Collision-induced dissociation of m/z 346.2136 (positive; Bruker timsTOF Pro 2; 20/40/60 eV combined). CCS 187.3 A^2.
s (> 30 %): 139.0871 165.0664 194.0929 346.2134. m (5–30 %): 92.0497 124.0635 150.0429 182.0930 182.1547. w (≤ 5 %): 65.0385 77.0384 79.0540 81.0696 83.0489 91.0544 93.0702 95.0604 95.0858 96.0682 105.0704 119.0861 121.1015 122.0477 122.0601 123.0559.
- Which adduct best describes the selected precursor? [M+H]+
- Monoisotopic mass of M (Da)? 345.2052
- Precursor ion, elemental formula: C19H28N3O3+
- Formula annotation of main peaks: 194.0929 C9H12N3O2+, 165.0664 C8H9N2O2+, 139.0871 C7H11N2O+, 124.0635 C6H8N2O+, 92.0497 C6H6N+
- What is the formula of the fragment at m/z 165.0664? C8H9N2O2+
- From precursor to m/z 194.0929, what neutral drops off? C10H16O
- Suggest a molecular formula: C19H27N3O3
- DBE: 8
- Moieties: methoxy, urea, pyridine
- Proposed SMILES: C1COCCC1C1N(C(=O)Nc2nc(C)ccc2OC)CC12CCC2
